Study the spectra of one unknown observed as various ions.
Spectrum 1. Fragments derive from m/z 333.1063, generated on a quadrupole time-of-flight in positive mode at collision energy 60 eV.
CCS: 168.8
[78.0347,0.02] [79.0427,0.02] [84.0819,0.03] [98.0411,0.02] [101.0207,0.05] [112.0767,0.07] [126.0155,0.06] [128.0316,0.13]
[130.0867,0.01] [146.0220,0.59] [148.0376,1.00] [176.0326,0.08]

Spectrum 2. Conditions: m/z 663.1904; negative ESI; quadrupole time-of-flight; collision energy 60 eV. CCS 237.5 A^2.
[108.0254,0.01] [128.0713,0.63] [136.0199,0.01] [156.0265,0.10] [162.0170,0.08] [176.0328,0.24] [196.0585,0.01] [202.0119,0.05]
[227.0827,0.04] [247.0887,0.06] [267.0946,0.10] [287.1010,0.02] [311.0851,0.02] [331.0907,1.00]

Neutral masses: 332.0990 from 333.1063 as [M+H]+; 332.0988 from 663.1904 as [2M-H]-.
Formula: C14H15F3N2O4
Fragments: from the [M+H]+ precursor, 176.0326 C7H5F3NO+, 148.0376 C6H5F3N+, 146.0220 C6H3F3N+, 126.0155 C6H2F2N+, 112.0767 C6H10NO+
Smiles: O=C(O)C1CCN(C(=O)Cn2cccc(C(F)(F)F)c2=O)CC1
